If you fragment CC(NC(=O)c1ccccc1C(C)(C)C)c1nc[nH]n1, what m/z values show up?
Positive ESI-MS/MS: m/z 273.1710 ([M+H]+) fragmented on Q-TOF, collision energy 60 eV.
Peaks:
65.039 2
77.039 7
79.055 3
91.055 100
103.055 6
105.070 12
115.055 10
117.071 5
127.055 13
128.062 74
131.049 6
141.070 2
143.086 6
145.065 3
CCS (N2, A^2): 167.9
